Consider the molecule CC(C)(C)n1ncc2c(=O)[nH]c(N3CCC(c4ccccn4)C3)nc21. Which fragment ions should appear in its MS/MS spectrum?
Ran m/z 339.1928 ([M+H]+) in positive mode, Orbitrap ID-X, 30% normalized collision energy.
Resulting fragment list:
120.0806 | 6 = C8H10N+; 132.0804 | 34 = C9H10N+; 164.0563 | 3 = C6H6N5O+; 283.1306 | 100 = C14H15N6O+; 283.1671 | 3 = C15H19N6+; 339.1925 | 9 = C18H23N6O+
